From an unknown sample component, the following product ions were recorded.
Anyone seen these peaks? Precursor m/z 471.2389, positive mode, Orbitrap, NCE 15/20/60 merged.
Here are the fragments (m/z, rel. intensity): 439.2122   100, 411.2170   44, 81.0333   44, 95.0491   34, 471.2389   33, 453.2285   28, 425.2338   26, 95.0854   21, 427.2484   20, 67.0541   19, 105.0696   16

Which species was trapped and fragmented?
[M+H]+
What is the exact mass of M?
470.2305
What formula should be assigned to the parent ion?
C27H35O7+
Give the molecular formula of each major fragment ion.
453.2285 C27H33O6+, 439.2122 C26H31O6+, 411.2170 C25H31O5+, 95.0491 C6H7O+, 81.0333 C5H5O+
Fragment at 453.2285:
C27H33O6+
Which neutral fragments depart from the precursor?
H2O (water) to 453.2285, CH4O (methanol) to 439.2122
Which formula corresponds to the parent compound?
C27H34O7
How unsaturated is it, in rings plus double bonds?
11
Which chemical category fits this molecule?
Prenol lipids / Triterpenoids
Natural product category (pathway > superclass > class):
Terpenoids; Triterpenoids
Detected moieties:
ester; lactone; ketone; methoxy; furan
Annotation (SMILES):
C=C1C2CCC3(C)C(c4ccoc4)OC(=O)CC13OC1CC(=O)C(C)(C)C(CC(=O)OC)C12C
Which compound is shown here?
Methyl angolensate
